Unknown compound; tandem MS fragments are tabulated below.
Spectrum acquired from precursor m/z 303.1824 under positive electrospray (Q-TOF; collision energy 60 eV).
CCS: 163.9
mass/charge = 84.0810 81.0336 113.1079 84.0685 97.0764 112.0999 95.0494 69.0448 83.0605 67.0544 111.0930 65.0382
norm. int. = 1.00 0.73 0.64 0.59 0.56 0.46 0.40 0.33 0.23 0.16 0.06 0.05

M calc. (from [M+H]+): 303.1824 - 1.0073 = 302.1751 Da
Exam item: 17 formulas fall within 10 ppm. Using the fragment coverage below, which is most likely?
C9H22N10S +0.5 ppm, 100%
C16H22N4O2 +2.8 ppm, 100%
C11H23ClN8 +5.6 ppm, 100%
C11H20F2N8 -9.2 ppm, 100%
C9H22N10S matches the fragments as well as C16H22N4O2; still, the formula is C16H22N4O2 (+2.8 ppm, RDBE 8).
Major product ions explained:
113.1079 C6H13N2+, loss of C10H10N2O2
97.0764 C5H9N2+, loss of C11H14N2O2
84.0810 C5H10N+, loss of C11H13N3O2
84.0685 C4H8N2+, loss of C12H15N2O2
81.0336 C5H5O+, loss of C11H18N4O
Each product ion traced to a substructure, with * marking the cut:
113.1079 *C1CN(*)CCN1CC
97.0764 *CC(*)c1ncc[nH]1
81.0336 *Cc1ccoc1
Identified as 1-[4-ethyl-3-(1H-imidazol-2-yl)piperazin-1-yl]-3-(furan-3-yl)propan-1-one (C16H22N4O2); SMILES: CCN1CCN(C(=O)CCc2ccoc2)CC1c1ncc[nH]1
